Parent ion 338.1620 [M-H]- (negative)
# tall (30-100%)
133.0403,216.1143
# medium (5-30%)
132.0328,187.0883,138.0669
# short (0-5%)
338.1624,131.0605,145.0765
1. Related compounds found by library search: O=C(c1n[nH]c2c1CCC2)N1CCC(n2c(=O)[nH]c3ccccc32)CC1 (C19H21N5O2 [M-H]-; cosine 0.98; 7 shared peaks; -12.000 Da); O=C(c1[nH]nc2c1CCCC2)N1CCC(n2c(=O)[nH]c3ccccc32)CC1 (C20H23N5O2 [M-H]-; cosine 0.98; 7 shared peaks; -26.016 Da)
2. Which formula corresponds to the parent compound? C18H21N5O2
3. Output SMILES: CCc1cc(C(=O)N2CCC(n3c(=O)[nH]c4ccccc43)CC2)[nH]n1
4. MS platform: Bruker timsTOF Pro 2
5. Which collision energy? 40 eV
6. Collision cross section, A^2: 186.9
